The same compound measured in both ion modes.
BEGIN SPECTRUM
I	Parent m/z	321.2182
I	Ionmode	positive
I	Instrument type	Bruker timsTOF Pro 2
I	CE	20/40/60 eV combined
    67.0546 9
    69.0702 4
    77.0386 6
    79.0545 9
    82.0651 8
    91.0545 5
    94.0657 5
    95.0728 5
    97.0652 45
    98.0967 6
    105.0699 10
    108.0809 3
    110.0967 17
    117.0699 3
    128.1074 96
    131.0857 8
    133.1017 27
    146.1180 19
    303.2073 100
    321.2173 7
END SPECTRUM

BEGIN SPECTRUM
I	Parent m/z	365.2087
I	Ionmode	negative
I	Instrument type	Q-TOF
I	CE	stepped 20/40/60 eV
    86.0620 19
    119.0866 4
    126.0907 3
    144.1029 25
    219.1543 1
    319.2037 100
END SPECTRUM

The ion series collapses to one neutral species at 320.2109 from 321.2182 as [M+H]+; 320.2105 from 365.2087 as [M+HCOO]-.
Formula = C18H28N2O3
Fragments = from the [M+H]+ precursor, 303.2073 C18H27N2O2+; 146.1180 C7H16NO2+; 133.1017 C10H13+; 128.1074 C7H14NO+; 97.0652 C6H9O+
Smiles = Cc1cccc(C)c1CCNC(=O)N(C)CC1(O)CCOCC1
